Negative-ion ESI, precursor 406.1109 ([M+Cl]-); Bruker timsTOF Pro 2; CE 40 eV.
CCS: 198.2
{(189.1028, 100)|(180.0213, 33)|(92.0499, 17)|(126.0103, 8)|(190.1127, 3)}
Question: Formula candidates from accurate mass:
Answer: C16H15F2N9 (-0.9 ppm), C10H25N7O4S2 (+1.5 ppm), C15H19F2N5O4 (+2.7 ppm), C20H22ClN3O2 (+3.9 ppm), C21H17N5O2 (+8.8 ppm); 78 CHNOPSFCl formulas within 10 ppm
Question: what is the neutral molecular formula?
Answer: C20H22ClN3O2
Question: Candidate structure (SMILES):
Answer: O=C(CCN1CCCC1C(=O)Nc1ccccc1)Nc1cccc(Cl)c1
